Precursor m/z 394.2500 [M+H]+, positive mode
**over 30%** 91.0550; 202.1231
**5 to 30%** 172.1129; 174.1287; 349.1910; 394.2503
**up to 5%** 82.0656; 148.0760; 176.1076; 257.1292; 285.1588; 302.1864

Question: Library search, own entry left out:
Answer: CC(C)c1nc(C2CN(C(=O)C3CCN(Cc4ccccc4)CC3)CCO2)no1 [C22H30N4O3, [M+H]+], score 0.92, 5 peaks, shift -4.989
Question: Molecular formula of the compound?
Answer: C24H31N3O2
Question: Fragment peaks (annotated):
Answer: 202.1231 C13H16NO+; 174.1287 C12H16N+; 91.0550 C7H7+
Question: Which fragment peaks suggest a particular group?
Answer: 91.0550 = benzyl/tropylium
Question: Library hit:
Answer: 1-benzyl-N-{2-[3-(dimethylcarbamoyl)phenyl]ethyl}piperidine-4-carboxamide
Question: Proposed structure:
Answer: c1(CN2CCC(C(=O)NCCc3cccc(C(=O)N(C)C)c3)CC2)ccccc1
Question: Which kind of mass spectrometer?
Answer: Bruker timsTOF Pro 2
Question: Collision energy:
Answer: 40 eV
Question: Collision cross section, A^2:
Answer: 192.1
